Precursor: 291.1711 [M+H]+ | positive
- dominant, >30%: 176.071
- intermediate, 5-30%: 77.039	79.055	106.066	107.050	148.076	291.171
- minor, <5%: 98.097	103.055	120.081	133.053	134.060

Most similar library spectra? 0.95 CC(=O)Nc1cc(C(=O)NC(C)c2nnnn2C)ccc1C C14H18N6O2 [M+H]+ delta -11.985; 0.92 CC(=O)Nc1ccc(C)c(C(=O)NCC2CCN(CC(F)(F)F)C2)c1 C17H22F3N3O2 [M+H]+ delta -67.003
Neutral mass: 290.1630
Elemental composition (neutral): C16H22N2O3
What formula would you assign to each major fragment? 176.071 C10H10NO2+; 148.076 C9H10NO+; 106.066 C7H8N+; 79.055 C6H7+; 77.039 C6H5+
Detected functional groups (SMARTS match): amide; benzene ring; morpholine
What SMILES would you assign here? O=C(C)Nc1cc(C(=O)N2CC(C)OC(C)C2)ccc1C
Name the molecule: N-[5-(2,6-dimethylmorpholine-4-carbonyl)-2-methylphenyl]acetamide
Instrument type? Bruker timsTOF Pro 2
Which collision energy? stepped 20/40/60 eV
Collision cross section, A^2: 170.1
